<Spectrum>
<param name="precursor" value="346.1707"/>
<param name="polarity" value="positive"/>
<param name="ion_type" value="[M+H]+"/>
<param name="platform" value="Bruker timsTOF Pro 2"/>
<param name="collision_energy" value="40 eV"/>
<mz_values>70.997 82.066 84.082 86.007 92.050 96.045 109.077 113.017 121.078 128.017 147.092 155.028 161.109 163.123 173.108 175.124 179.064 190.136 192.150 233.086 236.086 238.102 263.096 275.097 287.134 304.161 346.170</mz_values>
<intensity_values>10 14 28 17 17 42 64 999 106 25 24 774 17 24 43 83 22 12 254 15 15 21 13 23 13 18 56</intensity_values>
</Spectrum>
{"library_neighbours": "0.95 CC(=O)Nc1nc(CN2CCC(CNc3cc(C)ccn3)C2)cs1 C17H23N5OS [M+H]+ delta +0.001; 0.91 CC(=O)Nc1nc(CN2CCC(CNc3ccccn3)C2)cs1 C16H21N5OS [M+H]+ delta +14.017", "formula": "C17H23N5OS", "precursor_ion": "C17H24N5OS+", "fragments": "192.150 C11H18N3+; 155.028 C6H7N2OS+; 113.017 C4H5N2S+", "smiles": "CC(=O)Nc1nc(CN2CCC(CNc3cccc(C)n3)C2)cs1"}
